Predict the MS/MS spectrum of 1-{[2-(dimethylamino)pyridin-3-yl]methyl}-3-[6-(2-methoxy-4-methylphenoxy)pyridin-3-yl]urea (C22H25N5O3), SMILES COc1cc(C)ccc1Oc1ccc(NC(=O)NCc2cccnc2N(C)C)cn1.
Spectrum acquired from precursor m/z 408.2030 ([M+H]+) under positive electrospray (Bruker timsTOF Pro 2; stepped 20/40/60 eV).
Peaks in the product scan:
mz,intensity,formula
257.093,999,C14H13N2O3+
135.092,680,C8H11N2+
123.092,248,C7H11N2+
92.050,197,C6H6N+
152.119,185,C8H14N3+
122.073,175,C6H8N3+
225.066,86,C13H9N2O2+
408.203,69,C22H26N5O3+
91.054,34,C7H7+
121.065,31,C8H9O+
Collision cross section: 209.9
